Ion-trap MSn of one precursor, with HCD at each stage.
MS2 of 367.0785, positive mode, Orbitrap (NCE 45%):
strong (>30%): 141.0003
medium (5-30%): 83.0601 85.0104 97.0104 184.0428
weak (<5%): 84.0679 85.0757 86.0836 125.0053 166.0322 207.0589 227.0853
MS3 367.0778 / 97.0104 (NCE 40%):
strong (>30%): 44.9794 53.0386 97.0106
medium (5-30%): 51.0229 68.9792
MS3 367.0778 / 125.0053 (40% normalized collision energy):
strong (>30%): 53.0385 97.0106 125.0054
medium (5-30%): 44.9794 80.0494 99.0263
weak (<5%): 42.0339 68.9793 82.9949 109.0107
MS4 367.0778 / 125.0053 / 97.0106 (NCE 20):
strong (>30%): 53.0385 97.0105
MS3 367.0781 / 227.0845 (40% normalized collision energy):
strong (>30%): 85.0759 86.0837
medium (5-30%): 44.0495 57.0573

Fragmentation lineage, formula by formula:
C16H19N2O4S2+, minus C11H14N2O4S gives C5H5S+
C16H19N2O4S2+, minus C10H14N2O3S gives C6H5OS+, minus CO gives C5H5S+
C16H19N2O4S2+, minus C6H4O2S gives C10H15N2O2S+
adduct: [M+H]+
formula: C16H18N2O4S2
smiles: O=C(O)c1sccc1CN1CCN(S(=O)(=O)c2ccccc2)CC1
